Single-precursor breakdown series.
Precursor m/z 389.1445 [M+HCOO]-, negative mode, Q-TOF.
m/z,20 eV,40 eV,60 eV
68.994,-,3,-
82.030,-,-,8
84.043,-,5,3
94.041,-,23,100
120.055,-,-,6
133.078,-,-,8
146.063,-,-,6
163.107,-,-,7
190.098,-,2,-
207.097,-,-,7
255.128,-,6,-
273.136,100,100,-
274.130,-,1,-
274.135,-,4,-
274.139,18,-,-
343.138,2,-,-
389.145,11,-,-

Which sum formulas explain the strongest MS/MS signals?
94.041 C4H4N3-
What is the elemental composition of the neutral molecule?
C15H19F3N4O2
Can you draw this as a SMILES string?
O=C(C1CCN(c2cnccn2)CC1)N1CCC(O)(C(F)(F)F)C1
So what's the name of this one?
1-[1-(pyrazin-2-yl)piperidine-4-carbonyl]-3-(trifluoromethyl)pyrrolidin-3-ol
